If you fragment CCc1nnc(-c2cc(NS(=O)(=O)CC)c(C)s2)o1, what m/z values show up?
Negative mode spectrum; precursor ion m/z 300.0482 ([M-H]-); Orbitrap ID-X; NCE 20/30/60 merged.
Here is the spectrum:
strong (>30%): 300.0483 243.0137 150.0124 93.0012
medium (5-30%): 123.0015 107.9906 97.0402 92.0247 63.9619
weak (<5%): 116.0246 83.9905 65.0139
